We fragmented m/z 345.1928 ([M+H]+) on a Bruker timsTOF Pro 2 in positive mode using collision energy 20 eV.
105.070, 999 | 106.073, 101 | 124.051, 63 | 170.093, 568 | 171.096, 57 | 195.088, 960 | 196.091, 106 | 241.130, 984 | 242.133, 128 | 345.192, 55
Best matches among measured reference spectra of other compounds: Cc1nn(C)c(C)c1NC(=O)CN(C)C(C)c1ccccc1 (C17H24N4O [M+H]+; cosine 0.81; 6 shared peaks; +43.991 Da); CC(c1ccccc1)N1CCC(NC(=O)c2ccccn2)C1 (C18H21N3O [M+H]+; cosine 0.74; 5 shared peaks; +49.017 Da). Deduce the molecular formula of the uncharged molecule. C18H24N4O3. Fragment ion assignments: 241.130 C10H17N4O3+, 195.088 C8H11N4O2+, 170.093 C7H12N3O2+, 124.051 C5H6N3O+, 105.070 C8H9+. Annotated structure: c1(C(=O)OCC)cnn(C)c1NC(=O)CN(C)C(C)c1ccccc1.
